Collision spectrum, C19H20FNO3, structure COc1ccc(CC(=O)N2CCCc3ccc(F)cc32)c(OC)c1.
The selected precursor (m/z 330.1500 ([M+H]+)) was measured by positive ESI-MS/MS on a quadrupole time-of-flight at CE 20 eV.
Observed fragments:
| m/z | rel. int. | ion |
|---|---|---|
| 151.0761 | 100 |  |
| 330.1504 | 53 | C19H21FNO3+ |
| 152.0851 | 22 | C9H11FN+ |
CCS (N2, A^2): 175.0
